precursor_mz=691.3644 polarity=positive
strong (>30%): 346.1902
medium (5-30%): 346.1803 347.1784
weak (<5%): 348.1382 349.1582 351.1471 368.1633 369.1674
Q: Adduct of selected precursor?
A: [2M+H]+
Q: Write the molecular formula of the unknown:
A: C17H23N5O3
Q: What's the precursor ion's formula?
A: C34H47N10O6+
Q: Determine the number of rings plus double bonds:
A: 9
Q: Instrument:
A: Bruker timsTOF Pro 2
Q: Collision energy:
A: 20/40/60 eV combined
Q: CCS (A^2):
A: 264.8
